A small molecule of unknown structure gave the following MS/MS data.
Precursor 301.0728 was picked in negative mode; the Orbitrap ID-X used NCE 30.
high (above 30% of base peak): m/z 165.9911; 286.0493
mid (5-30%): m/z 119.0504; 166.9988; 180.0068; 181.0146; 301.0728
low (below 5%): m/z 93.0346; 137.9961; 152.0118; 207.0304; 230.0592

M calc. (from [M-H]-): 301.0728 + 1.0073 = 302.0801 Da
Only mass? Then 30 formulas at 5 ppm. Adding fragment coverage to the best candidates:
C13H15FO7 -0.3 ppm, 99%
C11H17F3O4S +0.4 ppm, 91%
C8H16ClFN4O5 +2.5 ppm, 83%
C16H14O6 +3.4 ppm, 100%
C14H16F2O3S +4.2 ppm, 100%
Coverage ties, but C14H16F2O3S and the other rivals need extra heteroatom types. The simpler C16H14O6 is right (+3.4 ppm; RDBE 10).
The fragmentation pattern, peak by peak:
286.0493 C15H10O6-, loss of a methyl radical (CH3)
181.0146 C8H5O5-, loss of C8H8O
180.0068 C8H4O5-, loss of C8H9O
166.9988 C7H3O5-, loss of C9H10O
165.9911 C7H2O5-, loss of C9H11O
119.0504 C8H7O-, loss of C8H6O5
93.0346 C6H5O-, loss of C10H8O5
Classification: Phenylpropanoids and polyketides > Flavonoids
Occurrence, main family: Asteraceae
Pretty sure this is 6-Methoxynaringenin, C16H14O6, SMILES COc1c(O)cc2c(c1O)C(=O)CC(c1ccc(O)cc1)O2.
